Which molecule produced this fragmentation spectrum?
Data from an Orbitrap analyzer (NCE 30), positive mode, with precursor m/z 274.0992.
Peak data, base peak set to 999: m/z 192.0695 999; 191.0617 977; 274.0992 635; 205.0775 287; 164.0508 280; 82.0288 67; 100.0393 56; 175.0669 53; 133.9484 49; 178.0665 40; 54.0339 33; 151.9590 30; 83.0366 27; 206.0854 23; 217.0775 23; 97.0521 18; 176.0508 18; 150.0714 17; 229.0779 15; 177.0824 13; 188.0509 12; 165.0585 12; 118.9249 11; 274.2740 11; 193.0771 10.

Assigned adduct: [M+H]+. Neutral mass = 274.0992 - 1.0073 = 273.0919 Da.
Even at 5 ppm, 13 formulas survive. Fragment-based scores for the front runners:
C8H20ClN3O3S +2.0 ppm, 89%
C14H12FN3O2 +2.1 ppm, 97%
C11H13F2N3O3 -2.1 ppm, 52%
C7H20N3O4PS +2.6 ppm, 83%
Since C14H12FN3O2 explains more fragment intensity than any rival, it was chosen (+2.1 ppm, RDBE 10).
Observed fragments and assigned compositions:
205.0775 C11H10FN2O+, loss of C3H3NO
192.0695 C10H9FN2O+, loss of C4H4NO
191.0617 C10H8FN2O+, loss of C4H5NO
175.0669 C10H8FN2+, loss of C4H5NO2
164.0508 C9H7FNO+, loss of C5H6N2O
100.0393 C4H6NO2+, loss of C10H7FN2
82.0288 C4H4NO+, loss of C10H9FN2O
54.0339 C3H4N+, loss of C11H9FN2O2
Suggested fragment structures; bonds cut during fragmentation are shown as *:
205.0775 *COc1cc(F)ccc1-c1ccnn1C
192.0695 *Oc1cc(F)ccc1-c1ccnn1C
191.0617 *Oc1cc(F)ccc1-c1ccnn1C
175.0669 *c1cc(F)ccc1-c1ccnn1C
Hence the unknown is Cn1nccc1-c1ccc(F)cc1OCc1ccon1, corresponding to C14H12FN3O2.
